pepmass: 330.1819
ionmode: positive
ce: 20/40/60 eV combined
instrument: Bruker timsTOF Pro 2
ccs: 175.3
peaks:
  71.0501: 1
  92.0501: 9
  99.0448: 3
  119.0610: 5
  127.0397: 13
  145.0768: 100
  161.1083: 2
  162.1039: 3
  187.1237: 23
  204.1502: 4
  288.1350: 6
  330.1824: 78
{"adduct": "[M+H]+", "formula": "C18H23N3O3", "groups": "ester, amide, methoxy, benzene ring, imidazole", "smiles": "COC(=O)C1CC1C(=O)NC(C)c1nc2ccccc2n1C(C)C"}
